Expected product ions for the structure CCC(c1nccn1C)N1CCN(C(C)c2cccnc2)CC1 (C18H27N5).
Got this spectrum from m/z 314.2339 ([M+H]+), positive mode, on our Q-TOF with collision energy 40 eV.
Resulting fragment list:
pic 72.081 / 40
pic 83.060 / 73
pic 84.080 / 61
pic 97.076 / 42
pic 98.097 / 121
pic 106.065 / 425
pic 108.081 / 315
pic 123.092 / 1000
pic 125.107 / 96
pic 126.116 / 91
pic 127.123 / 288
pic 232.181 / 303
